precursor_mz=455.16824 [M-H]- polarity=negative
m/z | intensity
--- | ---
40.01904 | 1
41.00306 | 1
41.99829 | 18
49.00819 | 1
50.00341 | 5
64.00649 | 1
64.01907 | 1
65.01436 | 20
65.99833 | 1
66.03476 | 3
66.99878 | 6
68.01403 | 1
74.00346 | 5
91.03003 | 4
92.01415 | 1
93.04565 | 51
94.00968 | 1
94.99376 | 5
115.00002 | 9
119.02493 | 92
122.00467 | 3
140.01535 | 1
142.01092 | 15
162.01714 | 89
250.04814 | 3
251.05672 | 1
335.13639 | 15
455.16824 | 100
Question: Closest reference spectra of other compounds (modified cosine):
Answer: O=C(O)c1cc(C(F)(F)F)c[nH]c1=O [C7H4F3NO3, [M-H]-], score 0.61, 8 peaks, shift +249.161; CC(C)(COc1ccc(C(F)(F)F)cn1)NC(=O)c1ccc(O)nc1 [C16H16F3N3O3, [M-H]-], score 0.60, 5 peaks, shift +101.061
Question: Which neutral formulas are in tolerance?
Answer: C27H22F2N4O (-1.4 ppm), C24H23F3N4O2 (-3.9 ppm), C21H35ClF2O2S2 (+4.4 ppm); 119 CHNOPSFCl formulas within 5 ppm
Question: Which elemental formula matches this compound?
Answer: C24H23F3N4O2
Question: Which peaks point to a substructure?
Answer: 41.99829 = cyanate
Question: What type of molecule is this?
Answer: Benzylpiperidines
Question: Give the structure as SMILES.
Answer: O=C(Nc1cccnc1)N1CCC(Cc2cccc(Oc3ccc(C(F)(F)F)cn3)c2)CC1
Question: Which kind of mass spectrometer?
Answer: Orbitrap ID-X, MSn scans merged into one pseudo-MS2
Question: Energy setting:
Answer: merged NCE 20/40/45/60
